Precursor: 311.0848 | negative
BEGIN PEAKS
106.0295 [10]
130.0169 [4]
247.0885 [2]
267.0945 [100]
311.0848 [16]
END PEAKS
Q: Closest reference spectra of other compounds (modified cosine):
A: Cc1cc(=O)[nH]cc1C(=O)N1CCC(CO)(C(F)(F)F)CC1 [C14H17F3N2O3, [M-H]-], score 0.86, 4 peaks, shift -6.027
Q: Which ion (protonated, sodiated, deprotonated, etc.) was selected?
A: [M-H]-
Q: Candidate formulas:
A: C14H14F2N2O4 (-0.3 ppm), C17H13FN2O3 (+3.4 ppm), C8H18FN6O2PS (-4.1 ppm), C13H12N8S (+4.8 ppm); 30 CHNOPSFCl formulas within 5 ppm
Q: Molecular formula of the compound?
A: C14H14F2N2O4
Q: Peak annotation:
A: 267.0945 C13H13F2N2O2-, 130.0169 C7H2N2O-, 106.0295 C6H4NO-
Q: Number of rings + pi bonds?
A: 8
Q: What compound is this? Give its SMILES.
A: O=C(NC(C)(CC=C)C(F)F)c1cc2occ(C(=O)O)c2[nH]1
Q: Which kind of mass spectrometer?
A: Orbitrap ID-X
Q: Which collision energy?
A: NCE 20
